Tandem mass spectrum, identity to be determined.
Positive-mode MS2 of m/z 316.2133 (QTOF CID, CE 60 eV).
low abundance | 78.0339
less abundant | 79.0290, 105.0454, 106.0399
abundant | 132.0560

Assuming [M+H]+, what neutral mass results? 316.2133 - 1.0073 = 315.2060 Da.
Exam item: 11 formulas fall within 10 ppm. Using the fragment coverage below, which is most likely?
C17H25N5O +0.4 ppm, 100%
C17H33NS2 +1.8 ppm, 0%
C14H26FN5O2 -3.3 ppm, 19%
C15H30N3O2P -4.9 ppm, 14%
C17H30FNOS +8.9 ppm, 7%
We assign C17H25N5O, which fits the MS/MS peaks best (+0.4 ppm; RDBE = 8).
Consistent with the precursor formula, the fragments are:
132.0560 C7H6N3+, loss of C10H20N2O
78.0339 C5H4N+, loss of C12H22N4O
Fragment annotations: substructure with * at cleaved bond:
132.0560 *Cc1cnc2cnccn12
All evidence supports C17H25N5O with the connectivity CN(CC1CC1)CC1CN(Cc2cnc3cnccn23)CCO1.
